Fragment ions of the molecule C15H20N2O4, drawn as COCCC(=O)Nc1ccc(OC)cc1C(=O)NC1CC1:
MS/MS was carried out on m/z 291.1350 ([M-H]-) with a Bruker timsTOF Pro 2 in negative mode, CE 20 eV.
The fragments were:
mz: 161.035, int: 5 C8H5N2O2-; mz: 190.075, int: 23 C10H10N2O2-; mz: 201.067, int: 7 C11H9N2O2-; mz: 205.098, int: 100 C11H13N2O2-; mz: 226.075, int: 15 C13H10N2O2-; mz: 244.085, int: 20 C13H12N2O3-; mz: 259.109, int: 99 C14H15N2O3-; mz: 291.134, int: 19 C15H19N2O4-
